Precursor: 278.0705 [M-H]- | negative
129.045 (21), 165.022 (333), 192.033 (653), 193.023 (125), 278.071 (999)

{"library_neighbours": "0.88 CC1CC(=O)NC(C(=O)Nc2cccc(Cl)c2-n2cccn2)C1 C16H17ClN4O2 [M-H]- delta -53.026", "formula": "C13H14ClN3O2", "precursor_ion": "C13H13ClN3O2-", "smiles": "CC(C)(O)C(=O)Nc1cnn(-c2ccc(Cl)cc2)c1", "instrument": "Bruker timsTOF Pro 2", "collision_energy": "20 eV", "ccs": "167.2"}
